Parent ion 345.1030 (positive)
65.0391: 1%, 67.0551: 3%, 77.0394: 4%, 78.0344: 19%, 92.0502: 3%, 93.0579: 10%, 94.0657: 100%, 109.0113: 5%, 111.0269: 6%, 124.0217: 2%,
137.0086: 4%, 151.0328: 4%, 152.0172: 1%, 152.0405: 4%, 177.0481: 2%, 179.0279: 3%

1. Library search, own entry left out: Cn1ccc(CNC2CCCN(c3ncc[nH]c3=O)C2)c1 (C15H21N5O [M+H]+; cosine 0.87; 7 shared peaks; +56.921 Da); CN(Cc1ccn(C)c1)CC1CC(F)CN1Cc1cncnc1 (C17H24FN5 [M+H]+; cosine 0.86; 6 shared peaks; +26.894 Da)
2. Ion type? [M+H]+
3. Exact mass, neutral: 344.0943
4. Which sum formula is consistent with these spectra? C16H16N4O3S
5. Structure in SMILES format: Cc1oc(C(N)=O)cc1-c1csc(NC(=O)C(C)n2cccc2)n1
6. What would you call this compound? 5-methyl-4-{2-[2-(1H-pyrrol-1-yl)propanamido]-1,3-thiazol-4-yl}furan-2-carboxamide
7. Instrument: Bruker timsTOF Pro 2
8. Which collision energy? 60 eV
